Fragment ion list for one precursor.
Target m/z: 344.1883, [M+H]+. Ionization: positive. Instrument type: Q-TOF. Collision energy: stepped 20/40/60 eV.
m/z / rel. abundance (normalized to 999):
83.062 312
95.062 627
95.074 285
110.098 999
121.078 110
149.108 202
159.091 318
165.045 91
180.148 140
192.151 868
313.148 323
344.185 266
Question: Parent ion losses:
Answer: CH5N (methylamine) to 313.148
Question: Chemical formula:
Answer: C18H22FN5O
Question: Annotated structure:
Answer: CN1CCCC(CNc2nc3cc(F)ccc3o2)C1c1cncn1C
Question: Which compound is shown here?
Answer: 5-fluoro-N-{[(2R,3S)-1-methyl-2-(1-methyl-1H-imidazol-5-yl)piperidin-3-yl]methyl}-1,3-benzoxazol-2-amine
